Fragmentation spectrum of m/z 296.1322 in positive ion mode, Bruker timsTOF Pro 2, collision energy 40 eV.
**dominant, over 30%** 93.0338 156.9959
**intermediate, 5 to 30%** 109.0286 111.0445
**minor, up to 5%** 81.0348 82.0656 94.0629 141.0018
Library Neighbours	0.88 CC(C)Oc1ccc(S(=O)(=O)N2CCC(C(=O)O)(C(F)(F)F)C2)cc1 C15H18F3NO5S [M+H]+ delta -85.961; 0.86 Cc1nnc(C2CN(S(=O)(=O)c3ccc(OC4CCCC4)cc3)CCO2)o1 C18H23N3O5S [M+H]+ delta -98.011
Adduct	[M+H-H2O]+
Neutral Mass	313.1348
Formula	C15H23NO4S
Fragments	156.9959 C6H5O3S+; 93.0338 C6H5O+
Smiles	CC(C)Oc1ccc(S(=O)(=O)N(C)CC2(CO)CC2)cc1
